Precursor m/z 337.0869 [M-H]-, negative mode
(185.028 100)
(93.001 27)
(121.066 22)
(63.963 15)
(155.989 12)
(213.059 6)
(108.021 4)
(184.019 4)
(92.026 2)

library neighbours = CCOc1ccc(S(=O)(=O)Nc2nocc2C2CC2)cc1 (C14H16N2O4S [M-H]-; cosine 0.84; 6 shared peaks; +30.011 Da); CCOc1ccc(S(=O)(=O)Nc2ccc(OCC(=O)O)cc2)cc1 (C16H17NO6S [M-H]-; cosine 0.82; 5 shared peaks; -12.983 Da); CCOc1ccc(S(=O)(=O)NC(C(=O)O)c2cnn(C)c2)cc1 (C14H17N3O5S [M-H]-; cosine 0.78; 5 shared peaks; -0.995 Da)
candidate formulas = C15H18N2O5S (+1.6 ppm), C12H22ClF3O3S (+3.4 ppm), C18H23ClS2 (+3.6 ppm), C19H18N2S2 (+9.0 ppm); 96 CHNOPSFCl formulas within 10 ppm
formula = C15H18N2O5S
fragments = 185.028 C8H9O3S-, 121.066 C8H9O-, 93.001 C2H5O2S-
smiles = CCOc1ccc(S(=O)(=O)C(C)C(=O)Nc2cc(C)no2)cc1
instrument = Bruker timsTOF Pro 2
collision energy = 40 eV
ccs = 170.9
